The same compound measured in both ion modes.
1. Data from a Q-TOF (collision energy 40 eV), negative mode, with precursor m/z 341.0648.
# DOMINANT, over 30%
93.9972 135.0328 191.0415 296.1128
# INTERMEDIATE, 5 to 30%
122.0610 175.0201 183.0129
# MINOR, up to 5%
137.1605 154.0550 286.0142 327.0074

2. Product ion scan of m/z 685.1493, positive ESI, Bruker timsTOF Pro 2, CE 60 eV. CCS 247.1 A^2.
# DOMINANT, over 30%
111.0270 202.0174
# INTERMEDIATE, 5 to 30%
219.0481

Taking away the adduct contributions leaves 342.0721 from 341.0648 as [M-H]-, 342.0710 from 685.1493 as [2M+H]+.
formula	C14H18N2O4S2
fragments	from the [2M+H]+ precursor, 219.0481 C12H11O2S+; 202.0174 C7H8NO4S+; 111.0270 C6H7S+
smiles	CNS(=O)(=O)c1cc(C(=O)N(C)Cc2sccc2C)c(C)o1
name	N,2-dimethyl-5-(methylsulfamoyl)-N-[(3-methylthiophen-2-yl)methyl]furan-3-carboxamide
